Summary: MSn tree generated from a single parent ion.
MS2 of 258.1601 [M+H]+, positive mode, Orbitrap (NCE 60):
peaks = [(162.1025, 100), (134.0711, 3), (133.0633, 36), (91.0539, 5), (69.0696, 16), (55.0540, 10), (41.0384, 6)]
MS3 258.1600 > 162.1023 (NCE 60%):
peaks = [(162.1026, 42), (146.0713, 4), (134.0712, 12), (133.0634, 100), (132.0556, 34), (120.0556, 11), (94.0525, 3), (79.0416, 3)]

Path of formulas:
C15H20N3O+ -(C6H8O)-> C9H12N3+
Q: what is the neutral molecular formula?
C15H19N3O
Annotation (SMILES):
CC(C(=O)N1c2ccncc2N2CCC1C2)C1CC1
Q: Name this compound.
2-cyclopropyl-1-{1,4,8-triazatricyclo[7.2.1.0,2,7]dodeca-2,4,6-trien-8-yl}propan-1-one
